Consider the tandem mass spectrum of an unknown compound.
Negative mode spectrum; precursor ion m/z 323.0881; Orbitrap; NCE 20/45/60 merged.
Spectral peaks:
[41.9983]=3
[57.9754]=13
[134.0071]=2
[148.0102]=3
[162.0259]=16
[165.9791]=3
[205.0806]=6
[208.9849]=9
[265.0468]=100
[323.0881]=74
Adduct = [M-H]-
Formula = C15H20N2O2S2
Smiles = CC(C)Cn1c(=S)[nH]c2sc3c(c2c1=O)CC(C)(C)OC3
